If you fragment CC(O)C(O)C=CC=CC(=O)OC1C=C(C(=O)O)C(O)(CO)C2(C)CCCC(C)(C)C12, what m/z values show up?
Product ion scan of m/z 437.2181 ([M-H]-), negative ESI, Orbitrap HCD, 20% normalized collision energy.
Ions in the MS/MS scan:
data:
  171.0663: 68
  203.1439: 2
  207.1387: 10
  221.1542: 14
  247.1331: 3
  265.1434: 100
  437.2164: 20
